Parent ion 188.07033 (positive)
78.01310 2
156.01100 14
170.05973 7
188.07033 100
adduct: [M+H]+
formula: C11H9NO2
fragments: 170.05973 C11H8NO+
smiles: Cc1c(C(=O)O)cnc2ccccc12
name: 4-methylquinoline-3-carboxylic acid
instrument: Orbitrap ID-X
collision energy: NCE 20
